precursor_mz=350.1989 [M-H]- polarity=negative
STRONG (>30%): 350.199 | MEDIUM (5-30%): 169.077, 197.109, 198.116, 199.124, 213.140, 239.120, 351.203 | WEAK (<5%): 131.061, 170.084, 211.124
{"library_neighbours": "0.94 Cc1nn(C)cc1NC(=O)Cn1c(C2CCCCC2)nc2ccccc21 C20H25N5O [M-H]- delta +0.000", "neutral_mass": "351.2059", "formula": "C20H25N5O", "fragments": "239.120 C15H15N2O-; 213.140 C14H17N2-; 199.124 C13H15N2-; 198.116 C13H14N2-; 197.109 C13H13N2-; 169.077 C11H9N2-; 131.061 C8H7N2-", "smiles": "Cc1c(NC(=O)Cn2c(C3CCCCC3)nc3ccccc32)cnn1C", "instrument": "Bruker timsTOF Pro 2", "collision_energy": "stepped 20/40/60 eV", "ccs": "193.0"}
